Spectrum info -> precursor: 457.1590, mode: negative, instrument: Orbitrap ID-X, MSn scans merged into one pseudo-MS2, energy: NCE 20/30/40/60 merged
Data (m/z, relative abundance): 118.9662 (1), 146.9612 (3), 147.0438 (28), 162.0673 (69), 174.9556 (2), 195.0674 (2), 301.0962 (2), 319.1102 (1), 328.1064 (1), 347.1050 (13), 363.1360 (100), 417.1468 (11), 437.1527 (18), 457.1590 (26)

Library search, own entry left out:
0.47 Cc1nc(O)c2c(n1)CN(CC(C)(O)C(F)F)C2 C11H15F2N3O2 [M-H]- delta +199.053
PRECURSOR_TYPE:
[M-H]-
Uncharged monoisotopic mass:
458.1678
Which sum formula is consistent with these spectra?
C22H21F3N6O2
What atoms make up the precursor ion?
C22H20F3N6O2-
For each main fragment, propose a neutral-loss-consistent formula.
437.1527 C22H19F2N6O2-, 417.1468 C22H18FN6O2-
Predicted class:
Benzene and substituted derivatives / Anilides
SMILES:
c1(C)ccc(Nc2nc(Nc3cc(OC)ncc3C)ncc2C(F)(F)F)c(NC(=O)C=C)c1
